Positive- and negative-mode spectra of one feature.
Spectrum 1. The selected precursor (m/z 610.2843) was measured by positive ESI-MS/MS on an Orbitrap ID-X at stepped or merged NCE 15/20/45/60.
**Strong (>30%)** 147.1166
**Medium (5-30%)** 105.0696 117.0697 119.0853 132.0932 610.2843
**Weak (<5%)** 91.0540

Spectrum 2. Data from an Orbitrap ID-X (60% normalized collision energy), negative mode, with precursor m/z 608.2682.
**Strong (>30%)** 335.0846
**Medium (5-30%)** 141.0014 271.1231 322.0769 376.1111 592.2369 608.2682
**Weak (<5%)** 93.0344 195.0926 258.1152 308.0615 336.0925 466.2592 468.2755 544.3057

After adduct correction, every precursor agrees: 609.2770 from 610.2843 as [M+H]+, 609.2755 from 608.2682 as [M-H]-.
{"formula": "C35H39N5O3S", "fragments": "from the [M-H]- precursor, 592.2369 C34H34N5O3S-, 468.2755 C29H34N5O-, 335.0846 C19H15N2O2S-, 195.0926 C13H11N2-, 141.0014 C6H5O2S-", "smiles": "c1cc(NS(=O)(=O)c2ccccc2)cnc1-c1ccc(CCCc2nn(Cc3ccc(C(C)(C)C)cc3)c(=O)n2CC)cc1"}
